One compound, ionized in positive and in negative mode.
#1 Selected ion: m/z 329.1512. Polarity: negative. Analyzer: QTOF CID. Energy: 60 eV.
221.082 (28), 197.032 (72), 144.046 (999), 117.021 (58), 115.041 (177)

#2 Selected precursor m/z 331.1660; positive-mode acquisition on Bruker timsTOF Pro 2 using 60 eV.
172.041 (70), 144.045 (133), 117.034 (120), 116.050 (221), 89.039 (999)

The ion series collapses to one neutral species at 330.1585 from 329.1512 as [M-H]-; 330.1587 from 331.1660 as [M+H]+.
Question: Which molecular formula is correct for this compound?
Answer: C18H22N2O4
Question: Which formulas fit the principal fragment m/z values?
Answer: from the [M-H]- precursor, 144.046 C9H6NO-; 115.041 C5H7O3-
Question: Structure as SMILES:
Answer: CC(C)CC(CNC(=O)c1cccc(-c2cnco2)c1)CC(=O)O
